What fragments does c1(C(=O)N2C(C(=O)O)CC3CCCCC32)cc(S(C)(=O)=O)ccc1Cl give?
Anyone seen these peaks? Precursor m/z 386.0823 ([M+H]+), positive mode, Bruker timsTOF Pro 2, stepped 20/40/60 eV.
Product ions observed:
386.083:20% [C17H21ClNO5S+] 340.077:63% [C16H19ClNO3S+] 233.999:5% [C8H9ClNO3S+]
216.973:100% [C8H6ClO3S+] 188.978:4% [C7H6ClO2S+] 137.988:10%
124.113:2% [C8H14N+] 109.993:3%
CCS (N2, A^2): 185.4
